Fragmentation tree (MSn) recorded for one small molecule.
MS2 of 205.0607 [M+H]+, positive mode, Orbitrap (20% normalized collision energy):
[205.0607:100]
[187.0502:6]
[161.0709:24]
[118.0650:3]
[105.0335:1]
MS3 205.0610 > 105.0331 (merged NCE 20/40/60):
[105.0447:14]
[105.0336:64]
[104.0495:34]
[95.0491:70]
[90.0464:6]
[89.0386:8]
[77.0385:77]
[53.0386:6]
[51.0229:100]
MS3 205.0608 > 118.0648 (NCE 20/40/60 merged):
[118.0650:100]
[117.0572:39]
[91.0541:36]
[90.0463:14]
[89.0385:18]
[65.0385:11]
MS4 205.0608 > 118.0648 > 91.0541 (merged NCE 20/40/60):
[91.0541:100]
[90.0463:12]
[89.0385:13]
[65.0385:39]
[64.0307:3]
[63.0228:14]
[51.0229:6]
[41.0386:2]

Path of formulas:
C10H9N2O3+ -(C3H4N2O2)-> C7H5O+
Formula: C10H8N2O3
Smiles: O=C(O)c1ccc(-n2cc[nH]c2=O)cc1
